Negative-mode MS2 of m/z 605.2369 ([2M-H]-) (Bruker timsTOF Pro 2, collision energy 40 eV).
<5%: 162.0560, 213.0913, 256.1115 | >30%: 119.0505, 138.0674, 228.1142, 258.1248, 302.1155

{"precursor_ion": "C30H33N6O8-", "fragments": "302.1155 C15H16N3O4-; 258.1248 C14H16N3O2-; 228.1142 C13H14N3O-; 162.0560 C9H8NO2-; 138.0674 C6H8N3O-; 119.0505 C8H7O-", "formula": "C15H17N3O4", "smiles": "COc1ccc(CNC(=O)c2cc(C)nn2C)cc1C(=O)O"}
